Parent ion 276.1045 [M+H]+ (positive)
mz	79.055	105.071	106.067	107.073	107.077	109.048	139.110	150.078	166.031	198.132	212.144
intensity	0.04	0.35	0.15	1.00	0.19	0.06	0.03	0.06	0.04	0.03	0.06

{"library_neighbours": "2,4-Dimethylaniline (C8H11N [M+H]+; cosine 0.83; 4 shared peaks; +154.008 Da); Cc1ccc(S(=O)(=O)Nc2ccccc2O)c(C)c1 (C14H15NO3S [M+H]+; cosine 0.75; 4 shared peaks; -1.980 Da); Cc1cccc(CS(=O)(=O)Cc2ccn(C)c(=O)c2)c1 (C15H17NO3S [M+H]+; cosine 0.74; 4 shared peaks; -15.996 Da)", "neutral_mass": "275.0980", "formula": "C15H17NO2S", "fragments": "107.073 C7H9N+, 106.067 C7H8N+, 105.071 C8H9+", "groups": "aniline nitrogen; sulfonamide; benzene ring", "smiles": "Cc1ccc(S(=O)(=O)Nc2ccccc2C)c(C)c1", "instrument": "Bruker timsTOF Pro 2", "collision_energy": "20 eV", "ccs": "162.7"}
